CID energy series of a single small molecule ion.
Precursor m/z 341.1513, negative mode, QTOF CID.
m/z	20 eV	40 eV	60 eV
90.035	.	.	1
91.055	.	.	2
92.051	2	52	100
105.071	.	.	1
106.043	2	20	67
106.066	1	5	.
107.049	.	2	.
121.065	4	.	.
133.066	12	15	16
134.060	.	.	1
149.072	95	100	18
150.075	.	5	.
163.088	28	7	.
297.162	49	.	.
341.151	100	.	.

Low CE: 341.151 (C19H21N2O4-) most intense. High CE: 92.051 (C6H6N-) most intense.
What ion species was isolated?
[M-H]-
Major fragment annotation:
297.162 C18H21N2O2-, 163.088 C9H11N2O-, 149.072 C8H9N2O-, 133.066 C9H9O-, 106.043 C7H6O-, 92.051 C6H6N-
Give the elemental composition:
C19H22N2O4
Which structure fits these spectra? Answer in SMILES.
COc1ccccc1CC(C)N(C)C(=O)c1ccc(C(=O)O)c(C)n1
